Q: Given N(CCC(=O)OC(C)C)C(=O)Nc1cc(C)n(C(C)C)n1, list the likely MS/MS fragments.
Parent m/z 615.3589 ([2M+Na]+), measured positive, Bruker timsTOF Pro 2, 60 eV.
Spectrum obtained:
Short: 154.085 [C6H13NNaO2+]; 163.112
Medium: 166.099 [C8H12N3O+]; 188.080 [C8H11N3NaO+]; 205.106 [C8H14N4NaO+]
Tall: 112.038 [C3H7NNaO2+]; 162.102; 277.127 [C11H18N4NaO3+]; 319.175 [C14H24N4NaO3+]
Collision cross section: 265.8
